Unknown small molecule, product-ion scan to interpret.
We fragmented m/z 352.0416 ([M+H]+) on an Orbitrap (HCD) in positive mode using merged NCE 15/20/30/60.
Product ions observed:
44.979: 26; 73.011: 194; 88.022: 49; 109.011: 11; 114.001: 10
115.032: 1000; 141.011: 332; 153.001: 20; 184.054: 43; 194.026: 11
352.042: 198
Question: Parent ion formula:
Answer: C14H14N3O4S2+
Question: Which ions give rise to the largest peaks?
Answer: 184.054 C7H10N3OS+; 141.011 C5H5N2OS+; 115.032 C4H7N2S+
Question: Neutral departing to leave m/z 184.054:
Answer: C7H4O3S
Question: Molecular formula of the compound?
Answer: C14H13N3O4S2
Question: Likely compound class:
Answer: Organoheterocyclic compounds > Benzothiazines
Question: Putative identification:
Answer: meloxicam
Question: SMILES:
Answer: Cc1cnc(NC(=O)C2=C(O)c3ccccc3S(=O)(=O)N2C)s1
